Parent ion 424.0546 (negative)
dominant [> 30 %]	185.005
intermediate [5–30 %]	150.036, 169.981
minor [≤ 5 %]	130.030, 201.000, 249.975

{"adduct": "[M-H]-", "formula": "C18H17ClFN3O4S", "fragments": "169.981 C7H2ClFNO-; 150.036 C8H5FNO-; 130.030 C8H4NO-", "smiles": "CC(=O)Nc1cc(F)c(S(=O)(=O)N2c3ccccc3NC(=O)C2(C)C)cc1Cl", "instrument": "Bruker timsTOF Pro 2", "collision_energy": "40 eV", "ccs": "179.5"}
